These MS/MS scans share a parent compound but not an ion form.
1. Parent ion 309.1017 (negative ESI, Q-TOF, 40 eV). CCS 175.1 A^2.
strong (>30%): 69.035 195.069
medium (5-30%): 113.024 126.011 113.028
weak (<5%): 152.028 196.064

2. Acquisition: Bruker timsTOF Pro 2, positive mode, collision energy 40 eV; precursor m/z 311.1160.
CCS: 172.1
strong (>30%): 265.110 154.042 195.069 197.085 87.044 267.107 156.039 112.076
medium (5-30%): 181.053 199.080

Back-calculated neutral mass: 310.1090 from 309.1017 as [M-H]-, 310.1087 from 311.1160 as [M+H]+.
State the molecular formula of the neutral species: C15H19ClN2O3
Main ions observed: from the [M-H]- precursor, 195.069 C10H12ClN2-, 152.028 C8H7ClN-, 126.011 C6H5ClN-, 113.024 C5H5O3-, 69.035 C4H5O-
Which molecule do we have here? 5-[4-(2-chlorophenyl)piperazin-1-yl]-5-oxopentanoic acid
Annotation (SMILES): O=C(O)CCCC(=O)N1CCN(c2ccccc2Cl)CC1
